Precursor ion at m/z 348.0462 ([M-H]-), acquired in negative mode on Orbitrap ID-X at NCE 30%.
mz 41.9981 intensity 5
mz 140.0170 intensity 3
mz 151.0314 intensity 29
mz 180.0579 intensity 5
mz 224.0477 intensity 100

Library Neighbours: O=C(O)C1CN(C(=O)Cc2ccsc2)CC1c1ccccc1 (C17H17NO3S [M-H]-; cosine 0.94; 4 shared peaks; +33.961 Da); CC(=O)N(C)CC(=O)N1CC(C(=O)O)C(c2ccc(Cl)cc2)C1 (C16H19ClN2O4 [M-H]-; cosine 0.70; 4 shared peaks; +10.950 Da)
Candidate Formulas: C17H16ClNO3S (-1.3 ppm), C11H15ClF3NO6 (-1.5 ppm), C14H14ClF2NO5 (+1.8 ppm), C10H16ClN7OS2 (-3.3 ppm); 54 CHNOPSFCl formulas within 5 ppm
Formula: C17H16ClNO3S
Groups: carboxylic acid; amide; benzene ring; pyrrolidine; thiophene; aryl chloride
Smiles: c1(CC(=O)N2CC(C(=O)O)C(c3ccc(Cl)cc3)C2)ccsc1
